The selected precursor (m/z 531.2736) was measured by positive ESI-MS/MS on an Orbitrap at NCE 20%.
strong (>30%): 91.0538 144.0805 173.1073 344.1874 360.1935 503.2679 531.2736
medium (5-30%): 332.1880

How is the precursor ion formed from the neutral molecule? [M+H]+
Composition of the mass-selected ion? C30H31N10+
Mass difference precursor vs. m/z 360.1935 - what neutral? C10H9N3
MolecularFormula: C30H30N10
Rings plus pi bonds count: 21
Functional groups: tertiary amine; benzene ring
Annotation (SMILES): n1nn(Cc2ccccc2)cc1CN(Cc1cn(Cc2ccccc2)nn1)Cc1cn(Cc2ccccc2)nn1
